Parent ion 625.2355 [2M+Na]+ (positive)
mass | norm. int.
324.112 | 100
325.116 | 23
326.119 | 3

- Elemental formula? C16H16FN3O2
- Main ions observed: 324.112 C16H16FN3NaO2+
- MS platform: Bruker timsTOF Pro 2
- Energy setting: 20 eV
- CCS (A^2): 239.6
